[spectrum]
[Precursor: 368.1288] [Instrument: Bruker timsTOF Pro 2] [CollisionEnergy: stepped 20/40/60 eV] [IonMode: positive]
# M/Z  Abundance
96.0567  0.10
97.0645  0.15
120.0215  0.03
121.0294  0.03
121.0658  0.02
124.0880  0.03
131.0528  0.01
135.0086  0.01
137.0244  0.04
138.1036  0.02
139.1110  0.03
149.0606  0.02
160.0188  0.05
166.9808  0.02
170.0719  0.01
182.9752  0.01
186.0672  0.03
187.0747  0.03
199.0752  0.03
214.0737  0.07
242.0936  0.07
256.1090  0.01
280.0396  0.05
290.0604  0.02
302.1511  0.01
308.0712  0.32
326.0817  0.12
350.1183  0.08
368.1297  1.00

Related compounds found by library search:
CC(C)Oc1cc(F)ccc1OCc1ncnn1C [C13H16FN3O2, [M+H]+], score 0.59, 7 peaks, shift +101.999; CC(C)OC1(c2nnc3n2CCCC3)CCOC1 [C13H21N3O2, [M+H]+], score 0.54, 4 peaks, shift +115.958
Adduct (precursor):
[M+H]+
Which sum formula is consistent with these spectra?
C16H21N3O5S
What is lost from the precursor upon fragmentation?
H2O (water) to 350.1183; C3H6 (propene) to 326.0817
Groups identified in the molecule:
carboxylic acid, sulfonamide, benzene ring, pyrazole
Proposed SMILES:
CCOc1ccc(S(=O)(=O)Nc2cc(C)n(C(C)C)n2)cc1C(=O)O
